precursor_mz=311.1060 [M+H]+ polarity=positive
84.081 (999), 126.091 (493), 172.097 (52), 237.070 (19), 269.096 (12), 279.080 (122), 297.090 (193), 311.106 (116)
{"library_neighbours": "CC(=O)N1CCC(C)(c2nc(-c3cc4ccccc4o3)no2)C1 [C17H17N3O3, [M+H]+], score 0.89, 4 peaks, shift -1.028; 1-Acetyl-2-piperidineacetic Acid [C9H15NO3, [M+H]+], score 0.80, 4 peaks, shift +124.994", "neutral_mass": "310.0987", "candidate_formulas": "C14H18N2O4S (0.0 ppm), C8H17F3N2O7 (-0.2 ppm), C15H19FN2S2 (+4.4 ppm); 27 CHNOPSFCl formulas within 5 ppm", "formula": "C14H18N2O4S", "precursor_ion": "C14H19N2O4S+", "fragments": "297.090 C13H17N2O4S+; 126.091 C7H12NO+; 84.081 C5H10N+", "smiles": "COC(=O)c1csc(NC(=O)C2(C)CCN(C(C)=O)C2)c1", "instrument": "Orbitrap ID-X", "collision_energy": "20% (normalized)"}
